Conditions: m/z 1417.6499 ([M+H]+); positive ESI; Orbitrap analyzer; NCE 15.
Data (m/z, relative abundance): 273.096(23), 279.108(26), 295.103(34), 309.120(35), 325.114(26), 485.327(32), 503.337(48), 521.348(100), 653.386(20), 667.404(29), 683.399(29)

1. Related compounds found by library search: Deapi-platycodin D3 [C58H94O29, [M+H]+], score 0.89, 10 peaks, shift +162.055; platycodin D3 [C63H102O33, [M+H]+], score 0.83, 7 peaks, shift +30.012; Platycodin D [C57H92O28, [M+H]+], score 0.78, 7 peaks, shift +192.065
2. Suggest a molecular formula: C64H104O34
3. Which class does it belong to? Lipids and lipid-like molecules > Prenol lipids
4. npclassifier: Terpenoids; Triterpenoids; Oleanane triterpenoids
5. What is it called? Deapi-platycoside E
6. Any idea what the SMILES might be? CC1OC(OC2C(OC(=O)C34CCC(C)(C)CC3C3=CCC5C6(C)CC(O)C(OC7OC(COC8OC(COC9OC(CO)C(O)C(O)C9O)C(O)C(O)C8O)C(O)C(O)C7O)C(CO)(CO)C6CCC5(C)C3(C)CC4O)OCC(O)C2O)C(O)C(O)C1OC1OCC(O)C(O)C1O
7. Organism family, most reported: Campanulaceae
